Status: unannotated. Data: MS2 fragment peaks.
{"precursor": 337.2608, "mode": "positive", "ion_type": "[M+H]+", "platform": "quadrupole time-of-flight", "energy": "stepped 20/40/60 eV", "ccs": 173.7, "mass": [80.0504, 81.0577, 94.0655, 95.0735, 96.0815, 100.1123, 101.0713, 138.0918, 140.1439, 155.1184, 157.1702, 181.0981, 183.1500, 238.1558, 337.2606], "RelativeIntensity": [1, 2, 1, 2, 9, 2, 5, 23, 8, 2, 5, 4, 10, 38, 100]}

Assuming [M+H]+, what neutral mass results? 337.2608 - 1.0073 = 336.2535 Da.
How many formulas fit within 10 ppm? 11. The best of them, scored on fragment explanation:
C11H32N10S +0.9 ppm, 62%
C18H32N4O2 +3.0 ppm, 99%
C11H29FN10O +7.6 ppm, 40%
Best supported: C18H32N4O2, mass error +3.0 ppm, RDBE 5.
MS2 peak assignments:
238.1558 C12H20N3O2+, loss of C6H13N
183.1500 C10H19N2O+, loss of C8H14N2O
181.0981 C9H13N2O2+, loss of C9H20N2
157.1702 C9H21N2+, loss of C9H12N2O2
140.1439 C9H18N+, loss of C9H15N3O2
138.0918 C8H12NO+, loss of C10H21N3O
101.0713 C4H9N2O+, loss of C14H24N2O
96.0815 C6H10N+, loss of C12H23N3O2
The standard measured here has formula C18H32N4O2 and structure Cc1noc(C)c1C(C)CNC(=O)NCC(C)N1CCC(C)CC1.
